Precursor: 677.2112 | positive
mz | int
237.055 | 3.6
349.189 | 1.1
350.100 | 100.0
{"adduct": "[2M+Na]+", "formula": "C18H17NO5", "precursor_ion": "C36H34N2NaO10+", "fragments": "350.100 C18H17NNaO5+; 237.055 C15H9O3+", "smiles": "O=C(O)C1COCCN1C(=O)c1ccc(Oc2ccccc2)cc1", "instrument": "Bruker timsTOF Pro 2", "collision_energy": "stepped 20/40/60 eV", "ccs": "263.9"}
